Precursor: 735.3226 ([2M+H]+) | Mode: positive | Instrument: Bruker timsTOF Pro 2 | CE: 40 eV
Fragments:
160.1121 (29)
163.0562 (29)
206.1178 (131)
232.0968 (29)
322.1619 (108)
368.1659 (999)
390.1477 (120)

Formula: C22H22FNO3
Smiles: O=C(C1CC1c1ccc(F)cc1)N1CCC(C(=O)O)(c2ccccc2)CC1
Name: 1-[2-(4-fluorophenyl)cyclopropanecarbonyl]-4-phenylpiperidine-4-carboxylic acid
